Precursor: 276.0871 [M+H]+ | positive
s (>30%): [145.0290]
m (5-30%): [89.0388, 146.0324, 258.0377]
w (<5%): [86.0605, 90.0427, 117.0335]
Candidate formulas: C14H13NO5 (+1.6 ppm), C9H14ClF4N3 (-5.1 ppm), C6H18ClN5O3S (-7.5 ppm), C8H18ClNO7 (+9.6 ppm), C14H14ClN3O (-9.9 ppm); 27 CHNOPSFCl formulas within 10 ppm. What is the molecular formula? C14H13NO5. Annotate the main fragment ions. 145.0290 C9H5O2+, 89.0388 C7H5+, 86.0605 C4H8NO+. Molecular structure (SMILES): C1CN(C(=O)c2coc3ccccc23)C(C(=O)O)CO1. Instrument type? Bruker timsTOF Pro 2. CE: stepped 20/40/60 eV. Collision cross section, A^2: 158.3.
